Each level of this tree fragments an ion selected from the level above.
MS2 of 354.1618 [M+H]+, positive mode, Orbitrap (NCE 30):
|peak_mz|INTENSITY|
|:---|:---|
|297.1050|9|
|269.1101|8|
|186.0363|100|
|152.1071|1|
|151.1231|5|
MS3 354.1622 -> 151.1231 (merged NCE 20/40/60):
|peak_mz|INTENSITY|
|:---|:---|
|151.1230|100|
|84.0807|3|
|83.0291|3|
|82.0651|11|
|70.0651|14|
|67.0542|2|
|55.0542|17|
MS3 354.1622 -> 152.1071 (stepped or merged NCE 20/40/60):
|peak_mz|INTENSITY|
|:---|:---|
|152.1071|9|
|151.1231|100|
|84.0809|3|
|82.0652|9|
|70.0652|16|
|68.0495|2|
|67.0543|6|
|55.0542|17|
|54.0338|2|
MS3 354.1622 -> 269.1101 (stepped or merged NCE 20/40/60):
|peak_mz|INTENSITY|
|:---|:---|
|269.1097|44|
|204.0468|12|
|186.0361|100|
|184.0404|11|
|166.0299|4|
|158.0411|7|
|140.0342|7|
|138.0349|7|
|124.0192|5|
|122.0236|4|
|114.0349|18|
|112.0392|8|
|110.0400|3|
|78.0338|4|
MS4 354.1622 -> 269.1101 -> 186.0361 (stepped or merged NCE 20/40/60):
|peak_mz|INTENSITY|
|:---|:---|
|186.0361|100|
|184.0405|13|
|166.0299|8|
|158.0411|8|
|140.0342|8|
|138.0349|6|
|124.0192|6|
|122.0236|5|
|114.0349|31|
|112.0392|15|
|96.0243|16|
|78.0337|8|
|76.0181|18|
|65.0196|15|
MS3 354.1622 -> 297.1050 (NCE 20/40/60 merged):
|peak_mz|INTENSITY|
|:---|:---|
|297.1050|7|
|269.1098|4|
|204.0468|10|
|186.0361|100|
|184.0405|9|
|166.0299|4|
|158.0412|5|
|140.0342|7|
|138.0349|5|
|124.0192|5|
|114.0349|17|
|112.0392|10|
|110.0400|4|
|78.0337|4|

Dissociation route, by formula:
C17H22F2N3O3+ -(C8H7F2NO3)-> C9H15N2+
C17H22F2N3O3+ -(C8H8F2N2O2)-> C9H14NO+
C17H22F2N3O3+ -(C4H7NO)-> C13H15F2N2O2+ -(C5H9N)-> C8H6F2NO2+
C17H22F2N3O3+ -(C3H7N)-> C14H15F2N2O3+
{"formula": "C17H21F2N3O3", "smiles": "O=C(NC1CC1)C1CCCN(C(=O)c2cccnc2OCC(F)F)C1"}
